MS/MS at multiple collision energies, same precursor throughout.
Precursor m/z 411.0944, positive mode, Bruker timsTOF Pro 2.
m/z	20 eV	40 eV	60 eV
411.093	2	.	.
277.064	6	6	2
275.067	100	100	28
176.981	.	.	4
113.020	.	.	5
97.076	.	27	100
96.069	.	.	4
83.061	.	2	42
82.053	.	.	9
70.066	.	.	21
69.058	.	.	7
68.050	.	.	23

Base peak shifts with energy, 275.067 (C11H13F2N2O2S+) first, then 97.076 (C5H9N2+) at the top of the ramp.
Adduct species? [M+H]+
Which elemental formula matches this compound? C17H16F2N4O4S
Candidate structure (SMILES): c1(F)ccc(F)c(S(=O)(=O)N2CCN(Cc3nc(-c4ccco4)no3)CC2)c1
